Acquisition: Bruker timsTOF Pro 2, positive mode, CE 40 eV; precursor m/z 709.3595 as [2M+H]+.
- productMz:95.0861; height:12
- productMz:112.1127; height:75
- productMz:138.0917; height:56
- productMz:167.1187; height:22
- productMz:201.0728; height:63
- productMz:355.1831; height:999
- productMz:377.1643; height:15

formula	C18H24F2N2O3
fragments	355.1831 C18H25F2N2O3+, 138.0917 C8H12NO+, 112.1127 C7H14N+
groups	urea, benzene ring
name	N-{[4-(difluoromethoxy)-3-ethoxyphenyl]methyl}-2-azaspiro[3.4]octane-2-carboxamide
smiles	CCOc1cc(CNC(=O)N2CC3(CCCC3)C2)ccc1OC(F)F
